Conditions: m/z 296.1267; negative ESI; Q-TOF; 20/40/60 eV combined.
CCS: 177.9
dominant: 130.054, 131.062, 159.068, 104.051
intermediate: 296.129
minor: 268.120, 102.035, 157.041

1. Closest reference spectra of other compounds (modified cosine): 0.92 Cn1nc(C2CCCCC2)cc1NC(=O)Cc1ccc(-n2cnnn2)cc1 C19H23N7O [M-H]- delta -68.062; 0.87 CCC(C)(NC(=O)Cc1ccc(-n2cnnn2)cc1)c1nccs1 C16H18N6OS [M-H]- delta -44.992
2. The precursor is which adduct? [M-H]-
3. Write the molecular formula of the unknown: C14H15N7O
4. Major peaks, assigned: 159.068 C8H7N4-; 104.051 C7H6N-
5. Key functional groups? amide; benzene ring; pyrazole
6. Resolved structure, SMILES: c1(NC(=O)Cc2ccc(-n3cnnn3)cc2)cc(C)nn1C
